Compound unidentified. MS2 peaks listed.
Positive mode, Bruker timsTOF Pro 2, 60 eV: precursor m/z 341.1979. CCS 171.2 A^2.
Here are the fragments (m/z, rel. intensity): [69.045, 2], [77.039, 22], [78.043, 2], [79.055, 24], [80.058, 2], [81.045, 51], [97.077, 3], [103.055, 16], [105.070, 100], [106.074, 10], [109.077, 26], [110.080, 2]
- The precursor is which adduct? [M+H]+
- Identify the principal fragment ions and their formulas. 109.077 C6H9N2+, 105.070 C8H9+, 81.045 C4H5N2+
- Indicative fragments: 77.039 = phenyl
- Molecular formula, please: C19H24N4O2
- Total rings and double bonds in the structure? 10
- Structural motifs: amide, lactam, benzene ring, pyrazole
- Connectivity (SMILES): CCn1cc(CNC(=O)C2CC(=O)N(Cc3ccc(C)cc3)C2)cn1
